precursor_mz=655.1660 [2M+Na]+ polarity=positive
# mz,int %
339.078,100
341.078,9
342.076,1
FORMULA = C16H16N2O3S
INSTRUMENT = Bruker timsTOF Pro 2
COLLISION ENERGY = 20 eV
CCS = 226.0
